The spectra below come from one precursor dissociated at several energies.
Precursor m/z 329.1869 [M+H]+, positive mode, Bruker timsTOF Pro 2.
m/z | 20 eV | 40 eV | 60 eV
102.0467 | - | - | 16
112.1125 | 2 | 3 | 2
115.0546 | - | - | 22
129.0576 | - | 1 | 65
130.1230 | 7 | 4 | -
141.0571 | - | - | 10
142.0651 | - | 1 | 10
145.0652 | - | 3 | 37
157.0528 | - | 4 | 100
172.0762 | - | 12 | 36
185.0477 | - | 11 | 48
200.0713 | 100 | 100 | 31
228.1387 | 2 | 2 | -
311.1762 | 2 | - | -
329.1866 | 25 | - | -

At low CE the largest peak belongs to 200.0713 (C12H10NO2+); by high CE, 157.0528 (C10H7NO+) is largest.
FORMULA: C19H24N2O3
SMILES: COc1cccc(-c2c[nH]cc2C(=O)N2CC(C)OC(C)(C)C2)c1
NAME: 4-[4-(3-methoxyphenyl)-1H-pyrrole-3-carbonyl]-2,2,6-trimethylmorpholine
